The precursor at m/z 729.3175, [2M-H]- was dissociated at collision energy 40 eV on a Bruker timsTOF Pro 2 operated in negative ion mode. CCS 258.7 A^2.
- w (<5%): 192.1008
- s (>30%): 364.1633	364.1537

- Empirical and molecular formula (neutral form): C22H23NO4
- Substructures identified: carboxylic acid, amide, benzene ring, morpholine
- Proposed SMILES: N1(C(=O)CCc2ccc(C(=O)O)cc2)CCOC2(CCc3ccccc32)C1
